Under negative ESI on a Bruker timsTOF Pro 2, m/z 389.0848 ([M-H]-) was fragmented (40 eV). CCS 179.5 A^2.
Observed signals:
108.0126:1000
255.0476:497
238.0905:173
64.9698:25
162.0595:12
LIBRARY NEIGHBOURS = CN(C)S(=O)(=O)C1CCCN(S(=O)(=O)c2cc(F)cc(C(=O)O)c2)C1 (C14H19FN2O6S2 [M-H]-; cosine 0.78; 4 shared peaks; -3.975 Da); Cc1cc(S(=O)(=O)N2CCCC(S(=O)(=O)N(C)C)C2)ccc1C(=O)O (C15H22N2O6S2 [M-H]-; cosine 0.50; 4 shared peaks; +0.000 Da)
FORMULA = C15H22N2O6S2
FRAGMENTS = 255.0476 C7H15N2O4S2-; 238.0905 C12H16NO2S-; 108.0126 C2H6NO2S-
RDBE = 6
SMILES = Cc1c(C(=O)O)cccc1S(=O)(=O)N1CCCC(S(=O)(=O)N(C)C)C1
NAME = 3-{[3-(dimethylsulfamoyl)piperidin-1-yl]sulfonyl}-2-methylbenzoic acid
